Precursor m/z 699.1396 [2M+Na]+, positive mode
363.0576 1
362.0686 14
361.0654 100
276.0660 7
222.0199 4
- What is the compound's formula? C15H18N2O3S2
- Fragment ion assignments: 361.0654 C15H18N2NaO3S2+, 222.0199 C8H9NNaO3S+
- Putative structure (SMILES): CCC(C)(NS(=O)(=O)c1ccc2c(c1)CCO2)c1nccs1
- Identify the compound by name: N-[2-(1,3-thiazol-2-yl)butan-2-yl]-2,3-dihydro-1-benzofuran-5-sulfonamide
- Which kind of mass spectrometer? Bruker timsTOF Pro 2
- CE: 40 eV
- CCS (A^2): 258.1
